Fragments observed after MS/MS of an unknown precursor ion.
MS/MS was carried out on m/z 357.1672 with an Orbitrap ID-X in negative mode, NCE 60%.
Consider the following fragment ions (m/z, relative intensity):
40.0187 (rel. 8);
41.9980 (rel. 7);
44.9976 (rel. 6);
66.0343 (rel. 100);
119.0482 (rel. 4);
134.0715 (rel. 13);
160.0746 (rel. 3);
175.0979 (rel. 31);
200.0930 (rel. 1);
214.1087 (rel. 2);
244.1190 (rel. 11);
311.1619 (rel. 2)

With [M+HCOO]- as the ion type, we get M = 357.1672 - 44.9982 = 312.1690.
Formula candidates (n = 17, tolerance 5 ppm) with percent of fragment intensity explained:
C16H20N6O -2.8 ppm, 99%
C8H22ClFN10 -3.7 ppm, 74%
C9H25N6O4P +4.8 ppm, 71%
Chosen: C16H20N6O. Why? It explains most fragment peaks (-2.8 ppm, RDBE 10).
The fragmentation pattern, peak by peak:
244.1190 C12H14N5O-, loss of C5H7NO2
175.0979 C9H11N4-, loss of C8H10N2O3
66.0343 C4H4N-, loss of C13H17N5O3
41.9980 CNO-, loss of C16H21N5O2; cyanate
40.0187 C2H2N-, loss of C15H19N5O3
Bond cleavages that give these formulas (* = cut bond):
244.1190 *CCNC(=O)c1cc(-c2c(C)nn(C)c2C)n[nH]1
175.0979 *c1cc(-c2c(C)nn(C)c2C)n[nH]1
66.0343 *n1cccc1
Candidate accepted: Cc1nn(C)c(C)c1-c1cc(C(=O)NCCn2cccc2)[nH]n1, C16H20N6O.
